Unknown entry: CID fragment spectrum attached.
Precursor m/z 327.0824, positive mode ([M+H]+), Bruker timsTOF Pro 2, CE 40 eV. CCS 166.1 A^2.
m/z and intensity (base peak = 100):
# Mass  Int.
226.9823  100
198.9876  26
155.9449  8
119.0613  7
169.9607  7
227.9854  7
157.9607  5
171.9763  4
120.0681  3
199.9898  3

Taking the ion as [M+H]+, the neutral mass is 327.0824 - 1.0073 = 326.0751 Da.
Allowing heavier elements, C13H19BrN4O fits at +2.8 ppm (RDBE 6).
Main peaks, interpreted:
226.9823 C8H8BrN2O+, loss of C5H12N2
198.9876 C7H8BrN2+, loss of C6H12N2O
169.9607 C6H5BrN+, loss of C7H15N3O
157.9607 C5H5BrN+, loss of C8H15N3O
155.9449 C5H3BrN+, loss of C8H17N3O
119.0613 C7H7N2+, loss of C6H13BrN2O
What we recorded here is 3-[3-(aminomethyl)pyrrolidine-1-carbonyl]-5-bromo-N,N-dimethylpyridin-2-amine, with formula C13H19BrN4O and SMILES Brc1cnc(N(C)C)c(C(=O)N2CCC(CN)C2)c1.
